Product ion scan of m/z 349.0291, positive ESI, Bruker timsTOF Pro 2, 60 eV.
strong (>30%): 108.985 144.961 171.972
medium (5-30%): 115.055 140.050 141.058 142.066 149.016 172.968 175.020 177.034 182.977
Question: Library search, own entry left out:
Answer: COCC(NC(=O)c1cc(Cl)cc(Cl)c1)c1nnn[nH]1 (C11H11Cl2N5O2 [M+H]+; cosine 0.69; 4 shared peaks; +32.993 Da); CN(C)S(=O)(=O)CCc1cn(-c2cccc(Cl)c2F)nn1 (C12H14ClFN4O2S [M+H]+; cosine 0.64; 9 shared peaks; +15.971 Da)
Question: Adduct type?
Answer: [M+H]+
Question: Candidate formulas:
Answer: C12H14Cl2N4O2S (+1.1 ppm), C14H14ClFO5S (-4.7 ppm), C15H6F2N2O6 (+7.0 ppm), C12H13FN2O5S2 (-9.1 ppm), C8H9F5N6S2 (-9.2 ppm); 137 CHNOPSFCl formulas within 10 ppm
Question: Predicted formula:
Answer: C12H14Cl2N4O2S
Question: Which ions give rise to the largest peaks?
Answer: 144.961 C6H3Cl2+; 108.985 C6H2Cl+
Question: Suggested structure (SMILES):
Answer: C(Cc1cn(-c2cccc(Cl)c2Cl)nn1)S(=O)(=O)N(C)C
